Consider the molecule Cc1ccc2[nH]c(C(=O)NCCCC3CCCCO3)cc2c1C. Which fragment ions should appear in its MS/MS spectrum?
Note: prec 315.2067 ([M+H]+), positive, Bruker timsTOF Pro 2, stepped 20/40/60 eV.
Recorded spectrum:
Intense [above 30% of base peak]: m/z 117.0704	146.0978	172.0765
Moderate [5-30%]: m/z 127.1123	131.0735	144.0816	144.1385	315.2089
Faint [below 5%]: m/z 115.0542	130.0641	170.1200
Ion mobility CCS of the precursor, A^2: 183.3
